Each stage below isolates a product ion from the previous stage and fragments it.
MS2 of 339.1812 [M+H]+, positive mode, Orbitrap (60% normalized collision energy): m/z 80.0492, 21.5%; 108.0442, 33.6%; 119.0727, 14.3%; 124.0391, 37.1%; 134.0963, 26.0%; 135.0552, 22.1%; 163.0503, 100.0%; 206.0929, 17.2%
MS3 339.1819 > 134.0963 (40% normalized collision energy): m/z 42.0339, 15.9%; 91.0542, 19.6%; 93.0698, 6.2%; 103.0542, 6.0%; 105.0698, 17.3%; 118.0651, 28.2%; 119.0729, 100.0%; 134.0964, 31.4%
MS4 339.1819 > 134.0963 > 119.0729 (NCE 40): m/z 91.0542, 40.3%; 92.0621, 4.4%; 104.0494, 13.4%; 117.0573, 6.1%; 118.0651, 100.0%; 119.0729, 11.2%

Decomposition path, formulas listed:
C19H23N4O2+ -(C10H11N3O2)-> C9H12N+ -(CH3)-> C8H9N+
1. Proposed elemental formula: C19H22N4O2
2. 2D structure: CNC(=O)c1ccc(C(=O)N2CCN(C)CC2c2ccccc2)cn1
